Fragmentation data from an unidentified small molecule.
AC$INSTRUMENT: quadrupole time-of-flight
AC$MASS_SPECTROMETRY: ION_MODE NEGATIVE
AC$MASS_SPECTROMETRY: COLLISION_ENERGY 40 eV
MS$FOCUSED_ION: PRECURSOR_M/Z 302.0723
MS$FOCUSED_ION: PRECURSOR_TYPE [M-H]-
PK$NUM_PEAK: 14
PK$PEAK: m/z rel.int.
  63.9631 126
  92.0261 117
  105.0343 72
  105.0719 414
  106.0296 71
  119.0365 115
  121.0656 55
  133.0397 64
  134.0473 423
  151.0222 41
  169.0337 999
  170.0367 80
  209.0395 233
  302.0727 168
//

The [M-H]- assignment implies a neutral mass of 302.0723 + 1.0073 = 303.0796 Da.
Mass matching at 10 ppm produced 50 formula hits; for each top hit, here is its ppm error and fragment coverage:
C10H14FN5O3S -1.9 ppm, 100%
C13H13N5O2S +1.9 ppm, 100%
C11H18N3O3PS -3.5 ppm, 97%
Tied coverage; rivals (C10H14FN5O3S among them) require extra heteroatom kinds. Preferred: C13H13N5O2S, +1.9 ppm, RDBE 10.
Fragment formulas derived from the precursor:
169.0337 C8H9O2S-, loss of C5H3N5
134.0473 C5H4N5-, loss of C8H8O2S
119.0365 C5H3N4-, loss of C8H9NO2S
105.0719 C8H9-, loss of C5H3N5O2S
63.9631 O2S-, loss of C13H12N5
The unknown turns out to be 2,5-dimethyl-N-{[1,2,4]triazolo[1,5-a]pyrimidin-2-yl}benzene-1-sulfonamide; its formula is C13H13N5O2S and its SMILES is Cc1ccc(C)c(S(=O)(=O)Nc2nc3ncccn3n2)c1.
